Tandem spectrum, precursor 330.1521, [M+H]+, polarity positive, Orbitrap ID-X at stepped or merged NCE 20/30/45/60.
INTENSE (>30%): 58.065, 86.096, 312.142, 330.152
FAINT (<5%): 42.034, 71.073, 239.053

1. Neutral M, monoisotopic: 329.1449
2. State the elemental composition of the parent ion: C19H24NO2S+
3. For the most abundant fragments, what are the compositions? 312.142 C19H22NOS+; 86.096 C5H12N+; 58.065 C3H8N+
4. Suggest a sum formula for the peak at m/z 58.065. C3H8N+
5. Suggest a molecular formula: C19H23NO2S
6. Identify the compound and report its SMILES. CN(C)CCCOc1ccc2c(c1)Sc1ccccc1CC2O
